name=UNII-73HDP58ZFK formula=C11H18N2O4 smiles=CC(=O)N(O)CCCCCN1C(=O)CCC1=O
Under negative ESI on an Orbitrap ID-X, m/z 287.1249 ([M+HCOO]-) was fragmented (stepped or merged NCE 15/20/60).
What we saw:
44.9978 100 CHO2-; 59.0135 3 C2H3O2-;
98.0244 4 C4H4NO2-; 241.1182 10 C11H17N2O4-
